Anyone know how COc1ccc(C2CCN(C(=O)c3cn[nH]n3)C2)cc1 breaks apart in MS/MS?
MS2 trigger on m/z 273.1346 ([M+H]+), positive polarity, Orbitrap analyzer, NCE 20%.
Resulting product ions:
m/z:
70.0287 70.0651 113.0458 121.0648 125.0458 161.0961 165.0772 176.1072 200.1071 273.1350
I(rel):
14 5 4 5 18 100 30 58 8 49
label:
[C3H4NO+] [C4H8N+] [C3H5N4O+] [C8H9O+] [C4H5N4O+] [C11H13O+] [C7H9N4O+] [C11H14NO+] - [C14H17N4O2+]
